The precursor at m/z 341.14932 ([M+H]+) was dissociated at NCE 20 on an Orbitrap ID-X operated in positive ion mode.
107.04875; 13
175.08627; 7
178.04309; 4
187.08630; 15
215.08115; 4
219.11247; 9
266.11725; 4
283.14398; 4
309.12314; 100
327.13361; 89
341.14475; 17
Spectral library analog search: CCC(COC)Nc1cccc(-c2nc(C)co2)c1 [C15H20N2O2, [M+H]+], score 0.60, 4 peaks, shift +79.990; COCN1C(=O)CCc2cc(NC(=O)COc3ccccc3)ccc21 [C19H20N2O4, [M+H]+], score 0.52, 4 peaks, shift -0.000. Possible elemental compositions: C19H20N2O4 (-0.8 ppm), C15H24F3O3P (+1.6 ppm), C13H26Cl2N4O2 (-3.6 ppm), C10H19F3N8S (+4.4 ppm); 31 CHNOPSFCl formulas within 5 ppm. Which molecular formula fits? C19H20N2O4. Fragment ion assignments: 327.13361 C18H19N2O4+; 309.12314 C18H17N2O3+; 219.11247 C12H15N2O2+; 187.08630 C11H11N2O+; 107.04875 C7H7O+. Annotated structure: COC(=O)N1CCc2ccc(NC(=O)COc3ccccc3)cc2C1.
